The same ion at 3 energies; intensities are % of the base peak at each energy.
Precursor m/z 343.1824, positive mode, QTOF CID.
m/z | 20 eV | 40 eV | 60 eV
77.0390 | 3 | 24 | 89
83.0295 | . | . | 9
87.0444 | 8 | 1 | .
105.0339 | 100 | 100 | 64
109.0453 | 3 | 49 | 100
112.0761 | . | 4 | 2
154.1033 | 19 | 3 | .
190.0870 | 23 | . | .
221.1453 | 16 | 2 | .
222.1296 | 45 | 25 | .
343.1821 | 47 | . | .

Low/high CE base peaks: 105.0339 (C7H5O+) / 109.0453 (C7H6F+).
Q: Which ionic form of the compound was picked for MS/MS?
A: [M+H]+
Q: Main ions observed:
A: 222.1296 C13H17FNO+, 221.1453 C13H18FN2+, 190.0870 C11H12NO2+, 154.1033 C9H13FN+, 109.0453 C7H6F+, 105.0339 C7H5O+, 77.0390 C6H5+
Q: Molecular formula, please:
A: C20H23FN2O2
Q: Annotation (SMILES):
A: CCN(Cc1cccc(F)c1)C(=O)CCCNC(=O)c1ccccc1
